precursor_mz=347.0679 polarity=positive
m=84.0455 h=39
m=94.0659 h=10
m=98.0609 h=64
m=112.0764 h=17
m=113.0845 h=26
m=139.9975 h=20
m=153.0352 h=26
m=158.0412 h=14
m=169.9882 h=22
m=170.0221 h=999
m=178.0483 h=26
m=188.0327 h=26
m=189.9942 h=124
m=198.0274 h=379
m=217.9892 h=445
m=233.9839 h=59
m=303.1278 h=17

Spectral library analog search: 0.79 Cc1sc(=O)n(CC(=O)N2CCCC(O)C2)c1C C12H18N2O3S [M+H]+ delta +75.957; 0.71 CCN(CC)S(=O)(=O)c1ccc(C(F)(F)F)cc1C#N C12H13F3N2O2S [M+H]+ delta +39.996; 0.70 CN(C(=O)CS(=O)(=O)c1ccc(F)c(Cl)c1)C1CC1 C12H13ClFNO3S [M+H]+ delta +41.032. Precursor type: [M+H]+. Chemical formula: C14H13F3N2O3S. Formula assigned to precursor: C14H14F3N2O3S+. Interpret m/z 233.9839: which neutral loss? C6H11NO. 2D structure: CC(C(=O)NC1CC1)S(=O)(=O)c1ccc(C#N)c(C(F)(F)F)c1. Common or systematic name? 2-[4-cyano-3-(trifluoromethyl)benzenesulfonyl]-N-cyclopropylpropanamide. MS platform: Bruker timsTOF Pro 2. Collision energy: 40 eV. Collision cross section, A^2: 176.5.
